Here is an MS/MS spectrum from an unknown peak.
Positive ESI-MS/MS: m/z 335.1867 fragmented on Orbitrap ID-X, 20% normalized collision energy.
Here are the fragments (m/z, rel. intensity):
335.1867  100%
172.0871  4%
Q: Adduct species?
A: [M+H]+
Q: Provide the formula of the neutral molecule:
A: C20H22N4O
Q: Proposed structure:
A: C(CC(=O)NCc1ccc(-c2cnn(C)c2)nc1)c1ccccc1C
